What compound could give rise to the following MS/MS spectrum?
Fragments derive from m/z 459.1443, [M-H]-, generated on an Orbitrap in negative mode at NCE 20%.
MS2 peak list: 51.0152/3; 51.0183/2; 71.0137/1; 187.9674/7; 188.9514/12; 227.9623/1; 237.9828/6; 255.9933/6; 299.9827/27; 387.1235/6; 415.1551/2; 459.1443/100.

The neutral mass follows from [M-H]- as 459.1443 + 1.0073 = 460.1516 Da.
150 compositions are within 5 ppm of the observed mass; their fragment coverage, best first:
C21H30Cl2N2O5 -3.5 ppm, 94%
C15H25ClN10O3S -1.0 ppm, 90%
C20H27ClF2N4O2S +1.0 ppm, 82%
Assigned: C21H30Cl2N2O5; ppm error -3.5; rings + double bonds 7.
Formulas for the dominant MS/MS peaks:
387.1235 C18H25Cl2N2O3-, loss of C3H4O2
299.9827 C12H8Cl2NO4-, loss of C9H21NO
255.9933 C11H8Cl2NO2-, loss of C10H21NO3
237.9828 C11H6Cl2NO-, loss of C10H23NO4
187.9674 C7H4Cl2NO-, loss of C14H25NO4
Likely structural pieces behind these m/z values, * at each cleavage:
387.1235 *C(NC(=O)c1ccc(Cl)c(Cl)c1)C(=O)N(CCCCC)CCCOC
299.9827 *C(=O)C(CCC(=O)O)NC(=O)c1ccc(Cl)c(Cl)c1
187.9674 *NC(=O)c1ccc(Cl)c(Cl)c1
How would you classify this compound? Amino acids, peptides, and analogues
The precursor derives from Loxiglumide (C21H30Cl2N2O5), SMILES CCCCCN(CCCOC)C(=O)C(CCC(=O)O)NC(=O)c1ccc(Cl)c(Cl)c1.
